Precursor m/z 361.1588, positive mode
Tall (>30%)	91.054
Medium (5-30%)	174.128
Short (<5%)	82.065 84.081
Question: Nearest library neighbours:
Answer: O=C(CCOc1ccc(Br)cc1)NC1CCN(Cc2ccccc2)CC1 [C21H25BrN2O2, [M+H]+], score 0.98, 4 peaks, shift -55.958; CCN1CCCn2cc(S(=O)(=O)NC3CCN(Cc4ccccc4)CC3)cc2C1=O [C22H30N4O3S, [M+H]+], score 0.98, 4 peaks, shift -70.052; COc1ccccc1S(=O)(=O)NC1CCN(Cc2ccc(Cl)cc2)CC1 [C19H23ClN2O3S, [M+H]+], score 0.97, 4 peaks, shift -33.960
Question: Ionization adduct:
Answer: [M+H]+
Question: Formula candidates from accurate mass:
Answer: C19H24N2O3S (+2.1 ppm), C16H28ClF3OS (+3.8 ppm), C14H25ClN6OS (+4.5 ppm), C11H29ClN6OS2 (-4.9 ppm), C14H30FO5PS (-5.7 ppm); 86 CHNOPSFCl formulas within 10 ppm
Question: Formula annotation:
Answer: C19H24N2O3S
Question: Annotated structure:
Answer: COc1ccccc1S(=O)(=O)NC1CCN(Cc2ccccc2)CC1
Question: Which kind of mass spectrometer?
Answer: Bruker timsTOF Pro 2
Question: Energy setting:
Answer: 40 eV
Question: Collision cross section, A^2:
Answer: 181.8
